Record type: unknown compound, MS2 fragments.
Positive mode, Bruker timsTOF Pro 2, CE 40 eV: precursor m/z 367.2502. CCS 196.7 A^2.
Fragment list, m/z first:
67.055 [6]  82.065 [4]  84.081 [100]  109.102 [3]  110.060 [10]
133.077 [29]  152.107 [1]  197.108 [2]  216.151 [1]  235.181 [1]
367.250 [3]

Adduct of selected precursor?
[M+H]+
Composition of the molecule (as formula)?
C22H30N4O
Structure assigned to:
4-(2-methyl-1H-1,3-benzodiazol-1-yl)-N-{spiro[2.5]octan-1-yl}piperidine-1-carboxamide
Q: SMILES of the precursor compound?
Cc1nc2ccccc2n1C1CCN(C(=O)NC2CC23CCCCC3)CC1
